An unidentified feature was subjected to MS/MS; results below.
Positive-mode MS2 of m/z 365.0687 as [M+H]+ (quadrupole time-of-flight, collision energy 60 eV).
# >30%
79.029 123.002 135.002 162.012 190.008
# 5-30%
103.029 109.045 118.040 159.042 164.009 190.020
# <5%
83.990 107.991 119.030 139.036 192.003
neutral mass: 364.0606
fragments: 190.008 C8H4N3OS+, 162.012 C7H4N3S+, 79.029 C4H3N2+
formula: C16H11F3N4OS
rdbe: 12
smiles: Cc1ccc(NC(=O)c2csc(-c3cnccn3)n2)cc1C(F)(F)F
